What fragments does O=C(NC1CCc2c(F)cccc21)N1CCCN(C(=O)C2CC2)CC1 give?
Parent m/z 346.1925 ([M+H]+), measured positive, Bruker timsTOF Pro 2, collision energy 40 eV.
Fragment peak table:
MZ,Int.,assignment
69.0336,156,C4H5O+
84.0810,32,C5H10N+
101.1078,351,C5H13N2+
109.0448,37,C7H6F+
115.0543,101,C9H7+
126.0918,209,C7H12NO+
127.0873,1000,C6H11N2O+
133.0448,55,C9H6F+
135.0611,958,C9H8F+
169.1345,250,C9H17N2O+
195.1135,210,C10H15N2O2+
